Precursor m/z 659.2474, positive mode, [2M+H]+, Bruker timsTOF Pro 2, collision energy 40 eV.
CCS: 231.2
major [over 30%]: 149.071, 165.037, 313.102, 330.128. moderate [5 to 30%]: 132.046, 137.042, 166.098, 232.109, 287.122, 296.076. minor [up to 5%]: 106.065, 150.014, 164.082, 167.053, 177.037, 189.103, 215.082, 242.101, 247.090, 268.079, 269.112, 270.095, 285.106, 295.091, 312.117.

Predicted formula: C17H19N3O2S
What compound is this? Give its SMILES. Cc1ccc(C2CC2C(=O)NCc2cccc(NC(N)=O)c2)s1
Proposed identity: N-{[3-(carbamoylamino)phenyl]methyl}-2-(5-methylthiophen-2-yl)cyclopropane-1-carboxamide
